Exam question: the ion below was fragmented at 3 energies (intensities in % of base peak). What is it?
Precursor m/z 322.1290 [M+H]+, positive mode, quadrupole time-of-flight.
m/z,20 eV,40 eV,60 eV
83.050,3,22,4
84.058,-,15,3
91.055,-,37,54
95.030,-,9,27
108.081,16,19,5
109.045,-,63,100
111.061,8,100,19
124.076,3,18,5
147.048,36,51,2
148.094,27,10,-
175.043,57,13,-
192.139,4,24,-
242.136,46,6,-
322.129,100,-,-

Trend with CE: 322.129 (C14H22F2NO3S+) dominant early, 109.045 (C7H6F+) dominant late.
- What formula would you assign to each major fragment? 242.136 C13H18F2NO+, 192.139 C12H18NO+, 175.043 C7H11O3S+, 148.094 C7H12F2N+, 147.048 C6H11O2S+, 124.076 C7H10NO+, 111.061 C7H8F+, 109.045 C7H6F+
- Which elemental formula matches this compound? C14H21F2NO3S
- Enter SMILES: CC12CCN(C(=O)CC3(CS(C)(=O)=O)CC3)CC1C2(F)F
